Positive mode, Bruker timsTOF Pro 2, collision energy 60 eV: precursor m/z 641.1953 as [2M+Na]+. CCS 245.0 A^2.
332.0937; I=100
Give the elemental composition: C15H19NO4S. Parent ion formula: C30H38N2NaO8S2+. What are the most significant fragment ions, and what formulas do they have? 332.0937 C15H19NNaO4S+.
